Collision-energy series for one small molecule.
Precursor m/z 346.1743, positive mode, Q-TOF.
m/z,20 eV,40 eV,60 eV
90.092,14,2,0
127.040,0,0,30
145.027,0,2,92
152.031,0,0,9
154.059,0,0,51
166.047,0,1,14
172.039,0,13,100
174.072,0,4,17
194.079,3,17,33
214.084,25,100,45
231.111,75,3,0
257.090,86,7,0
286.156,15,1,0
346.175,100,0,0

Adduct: [M+H]+
Fragments: 286.156 C16H20N3O2+; 257.090 C12H12F3N2O+; 231.111 C11H14F3N2+; 214.084 C11H11F3N+; 166.047 C9H6F2N+; 145.027 C7H4F3+; 90.092 C4H12NO+
Formula: C16H22F3N3O2
Smiles: CCC(CO)NC(=O)NC1CCN(c2ccccc2C(F)(F)F)C1
Name: 3-[(2S)-1-hydroxybutan-2-yl]-1-{1-[2-(trifluoromethyl)phenyl]pyrrolidin-3-yl}urea
